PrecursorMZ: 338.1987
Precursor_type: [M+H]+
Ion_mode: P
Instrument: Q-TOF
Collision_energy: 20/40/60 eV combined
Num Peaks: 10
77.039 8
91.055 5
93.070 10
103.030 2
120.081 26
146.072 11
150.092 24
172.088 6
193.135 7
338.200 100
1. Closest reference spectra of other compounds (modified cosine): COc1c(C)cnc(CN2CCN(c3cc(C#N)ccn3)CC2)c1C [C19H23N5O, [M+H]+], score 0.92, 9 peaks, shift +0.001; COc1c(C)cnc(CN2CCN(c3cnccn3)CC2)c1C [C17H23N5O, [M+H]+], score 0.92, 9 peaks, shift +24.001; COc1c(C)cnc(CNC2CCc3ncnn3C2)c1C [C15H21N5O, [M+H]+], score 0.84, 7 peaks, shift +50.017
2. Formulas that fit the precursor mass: C17H28N3O2P (-1.5 ppm), C13H25F2N5O3 (-3.3 ppm), C19H23N5O (+3.4 ppm), C14H23F4N5 (+7.3 ppm); 22 CHNOPSFCl formulas within 10 ppm
3. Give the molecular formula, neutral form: C19H23N5O
4. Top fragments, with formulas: 193.135 C11H17N2O+; 172.088 C10H10N3+; 150.092 C9H12NO+; 146.072 C8H8N3+; 120.081 C8H10N+
5. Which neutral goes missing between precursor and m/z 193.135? C8H7N3
6. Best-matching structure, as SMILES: COc1c(C)cnc(CN2CCN(c3ccc(C#N)cn3)CC2)c1C
